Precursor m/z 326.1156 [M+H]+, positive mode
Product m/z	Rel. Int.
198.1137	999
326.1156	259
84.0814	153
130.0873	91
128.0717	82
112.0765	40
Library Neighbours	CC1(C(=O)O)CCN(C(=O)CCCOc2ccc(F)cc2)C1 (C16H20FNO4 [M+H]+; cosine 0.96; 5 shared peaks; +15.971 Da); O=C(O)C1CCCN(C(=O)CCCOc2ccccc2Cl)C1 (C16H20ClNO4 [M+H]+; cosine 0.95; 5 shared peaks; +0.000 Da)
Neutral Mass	325.1081
Candidate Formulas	C16H20ClNO4 (+0.7 ppm), C17H15F4NO (-2.0 ppm), C10H15N9O2S (+4.3 ppm), C9H14F3N7O3 (-8.3 ppm); 56 CHNOPSFCl formulas within 10 ppm
Formula	C16H20ClNO4
Smiles	CC1(C(=O)O)CCN(C(=O)CCCOc2ccccc2Cl)C1
Name	1-[4-(2-chlorophenoxy)butanoyl]-3-methylpyrrolidine-3-carboxylic acid
Instrument	Bruker timsTOF Pro 2
Collision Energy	stepped 20/40/60 eV
Ccs	174.3
